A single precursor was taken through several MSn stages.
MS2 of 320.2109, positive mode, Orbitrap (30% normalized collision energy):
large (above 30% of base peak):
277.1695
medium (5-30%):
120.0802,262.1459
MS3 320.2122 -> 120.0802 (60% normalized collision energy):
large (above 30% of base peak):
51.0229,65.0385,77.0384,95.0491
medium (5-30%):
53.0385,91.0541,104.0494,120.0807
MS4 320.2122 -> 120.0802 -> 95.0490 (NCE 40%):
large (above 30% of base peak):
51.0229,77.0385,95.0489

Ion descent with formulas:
C21H26N3+ -(C13H16N2)-> C8H10N+
How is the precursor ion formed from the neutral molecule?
[M+H]+
Predicted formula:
C21H25N3
Which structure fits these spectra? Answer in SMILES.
Cc1ccc2c(c1)c1c(n2CCc2ccc(C)nc2)CCN(C)C1
What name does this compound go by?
Dimebolin
